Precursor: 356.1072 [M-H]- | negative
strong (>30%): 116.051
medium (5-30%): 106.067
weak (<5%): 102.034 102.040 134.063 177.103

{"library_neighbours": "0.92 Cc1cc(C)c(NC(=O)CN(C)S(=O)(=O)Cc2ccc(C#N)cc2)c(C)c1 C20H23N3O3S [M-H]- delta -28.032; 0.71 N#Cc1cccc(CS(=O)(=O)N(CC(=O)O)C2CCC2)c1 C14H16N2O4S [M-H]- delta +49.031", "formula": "C18H19N3O3S", "fragments": "177.103 C10H13N2O-, 116.051 C8H6N-, 106.067 C7H8N-", "smiles": "c1ccc(NC(=O)CN(C)S(=O)(=O)Cc2ccc(C#N)cc2)c(C)c1", "instrument": "Bruker timsTOF Pro 2", "collision_energy": "60 eV", "ccs": "194.6"}
